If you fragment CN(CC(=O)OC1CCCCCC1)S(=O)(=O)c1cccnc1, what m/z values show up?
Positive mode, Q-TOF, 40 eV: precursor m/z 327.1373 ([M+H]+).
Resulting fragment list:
**Large [>30%]** 231.044 144.012 185.039 79.042 80.049 78.034 96.044
**Medium [5-30%]** 141.996
Collision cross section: 182.8
